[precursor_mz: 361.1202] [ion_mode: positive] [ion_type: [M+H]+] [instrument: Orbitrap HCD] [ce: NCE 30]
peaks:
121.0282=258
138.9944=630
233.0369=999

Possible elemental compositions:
C20H21ClO4 (+0.2 ppm), C19H21FN2S2 (-0.3 ppm), C11H14F6N6O (-1.1 ppm), C17H23F2O2PS (+1.3 ppm), C21H22ClFS (+4.0 ppm); 52 CHNOPSFCl formulas within 5 ppm
Neutral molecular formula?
C20H21ClO4
Formula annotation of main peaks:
233.0369 C13H10ClO2+, 138.9944 C7H4ClO+, 121.0282 C7H5O2+
So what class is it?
Benzophenones
Compound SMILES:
CC(C)OC(=O)C(C)(C)Oc1ccc(C(=O)c2ccc(Cl)cc2)cc1
What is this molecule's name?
fenofibrate
